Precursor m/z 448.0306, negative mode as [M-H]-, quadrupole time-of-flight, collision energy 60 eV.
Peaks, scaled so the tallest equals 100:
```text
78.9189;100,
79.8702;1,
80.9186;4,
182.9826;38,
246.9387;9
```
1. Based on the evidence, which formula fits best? C19H20BrN3O3S
2. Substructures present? aniline nitrogen, sulfonamide, benzene ring, pyrazole, aryl bromide
3. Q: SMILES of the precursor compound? Cc1cc(S(=O)(=O)Nc2c(C)n(C)n(-c3ccccc3)c2=O)c(C)cc1Br
